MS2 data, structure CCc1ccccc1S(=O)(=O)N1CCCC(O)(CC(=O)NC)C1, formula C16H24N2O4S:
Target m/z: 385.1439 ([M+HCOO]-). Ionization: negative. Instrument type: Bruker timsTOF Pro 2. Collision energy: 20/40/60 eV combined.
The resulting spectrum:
| m/z | rel. int. |
|---|---|
| 72.044 | 2 |
| 105.071 | 3 |
| 169.033 | 100 |
| 266.085 | 20 |
| 339.138 | 48 |
